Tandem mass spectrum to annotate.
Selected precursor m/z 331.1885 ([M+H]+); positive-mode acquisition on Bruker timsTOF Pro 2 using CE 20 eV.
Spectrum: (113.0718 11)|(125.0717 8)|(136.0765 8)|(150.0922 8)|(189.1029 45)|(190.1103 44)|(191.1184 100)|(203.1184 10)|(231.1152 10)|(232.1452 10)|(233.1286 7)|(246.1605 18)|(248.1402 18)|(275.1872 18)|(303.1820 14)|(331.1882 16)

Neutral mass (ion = [M+H]+): 331.1885 - 1.0073 = 330.1812 Da.
Filtering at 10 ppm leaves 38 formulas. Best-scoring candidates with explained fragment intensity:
C16H22N6O2 +2.4 ppm, 100%
C11H23ClN10 +5.0 ppm, 88%
C11H20F2N10 -8.6 ppm, 89%
C14H21F3N6 +9.8 ppm, 91%
The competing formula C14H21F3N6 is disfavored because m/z 113.0718, explained by C16H22N6O2 as C5H9N2O+, is not a subformula ion of it.
Formula C16H22N6O2 matches the most product ion signal (+2.4 ppm, 9 rings plus double bonds).
Fragments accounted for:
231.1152 C13H15N2O2+, loss of C3H8N4
203.1184 C12H15N2O+, loss of C4H8N4O
191.1184 C11H15N2O+, loss of C5H8N4O
190.1103 C9H12N5+, loss of C7H11NO2
189.1029 C11H13N2O+, loss of C5H10N4O
136.0765 C8H10NO+, loss of C8H13N5O
113.0718 C5H9N2O+, loss of C11H14N4O
Fragment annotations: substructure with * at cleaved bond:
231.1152 *CC(=O)N1CCN(c2ccccc2OC)CC1
203.1184 *CC(=O)N1CCN(c2ccccc2*)CC1
191.1184 *N1CCN(c2ccccc2OC)CC1
189.1029 *N1CCN(c2ccccc2OC)CC1
This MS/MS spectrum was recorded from N1(c2ccccc2OC)CCN(C(=O)Cn2nnnc2CC)CC1, which has the formula C16H22N6O2.
